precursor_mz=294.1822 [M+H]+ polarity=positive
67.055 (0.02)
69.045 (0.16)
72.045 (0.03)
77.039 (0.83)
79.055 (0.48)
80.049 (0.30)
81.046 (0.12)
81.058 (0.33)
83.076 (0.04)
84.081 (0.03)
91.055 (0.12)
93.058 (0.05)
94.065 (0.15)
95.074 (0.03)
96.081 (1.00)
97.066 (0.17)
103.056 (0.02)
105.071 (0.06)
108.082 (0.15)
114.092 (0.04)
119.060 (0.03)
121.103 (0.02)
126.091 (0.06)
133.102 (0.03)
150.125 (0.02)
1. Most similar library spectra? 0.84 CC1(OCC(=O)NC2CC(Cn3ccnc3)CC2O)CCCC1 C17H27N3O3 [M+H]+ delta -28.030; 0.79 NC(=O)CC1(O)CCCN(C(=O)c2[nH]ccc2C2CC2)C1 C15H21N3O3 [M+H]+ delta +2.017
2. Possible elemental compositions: C15H23N3O3 (+3.3 ppm), C13H25F2N3S (+4.1 ppm), C15H26ClF2N (+9.3 ppm); 14 CHNOPSFCl formulas within 10 ppm
3. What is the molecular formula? C15H23N3O3
4. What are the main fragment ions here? 96.081 C6H10N+, 81.058 C5H7N+, 80.049 C5H6N+, 79.055 C6H7+, 77.039 C6H5+
5. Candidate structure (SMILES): O=C(COCC1CC1)NC1CC(Cn2ccnc2)CC1O
6. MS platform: Bruker timsTOF Pro 2
7. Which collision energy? 60 eV
